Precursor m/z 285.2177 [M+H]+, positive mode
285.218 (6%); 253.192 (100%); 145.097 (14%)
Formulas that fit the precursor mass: C15H28N2O3 (+1.5 ppm), C8H25FN8O2 (+6.9 ppm), C13H25FN6 (-7.2 ppm); 4 CHNOPSFCl formulas within 10 ppm. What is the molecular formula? C15H28N2O3. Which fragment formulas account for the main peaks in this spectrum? 253.192 C14H25N2O2+; 145.097 C6H13N2O2+. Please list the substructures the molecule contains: amide, methoxy, tertiary amine, morpholine. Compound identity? 4-[(1-methoxycycloheptyl)methyl]-N-methylmorpholine-2-carboxamide. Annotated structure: CNC(=O)C1CN(CC2(OC)CCCCCC2)CCO1. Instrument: Bruker timsTOF Pro 2. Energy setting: 20 eV. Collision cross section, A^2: 167.8.
